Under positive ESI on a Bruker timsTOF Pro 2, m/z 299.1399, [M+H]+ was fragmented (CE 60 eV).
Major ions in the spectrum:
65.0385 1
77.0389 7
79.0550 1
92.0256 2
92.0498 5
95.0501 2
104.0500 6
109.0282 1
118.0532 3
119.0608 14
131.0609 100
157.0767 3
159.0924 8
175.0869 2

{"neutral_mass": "298.1317", "fragments": "159.0924 C10H11N2+; 131.0609 C8H7N2+; 119.0608 C7H7N2+; 77.0389 C6H5+", "diagnostic_ions": "77.0389 = phenyl", "formula": "C17H18N2O3", "smiles": "COc1ccc(OCC(O)Cn2cnc3ccccc32)cc1"}
